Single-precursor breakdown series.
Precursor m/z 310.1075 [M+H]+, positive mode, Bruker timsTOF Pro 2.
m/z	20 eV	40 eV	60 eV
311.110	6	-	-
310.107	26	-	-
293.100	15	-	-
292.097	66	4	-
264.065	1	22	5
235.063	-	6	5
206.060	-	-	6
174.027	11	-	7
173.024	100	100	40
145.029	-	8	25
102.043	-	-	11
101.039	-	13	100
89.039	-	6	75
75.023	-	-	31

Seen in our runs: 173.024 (C10H5O3+) tops the low-energy scan, 101.039 (C8H5+) tops the high-energy scan.
Question: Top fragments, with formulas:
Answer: 292.097 C18H14NO3+, 264.065 C16H10NO3+, 173.024 C10H5O3+, 145.029 C9H5O2+, 101.039 C8H5+, 89.039 C7H5+, 75.023 C6H3+
Question: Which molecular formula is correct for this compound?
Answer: C18H15NO4
Question: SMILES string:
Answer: CCOc1ccc(NC(=O)c2cc3ccccc3oc2=O)cc1
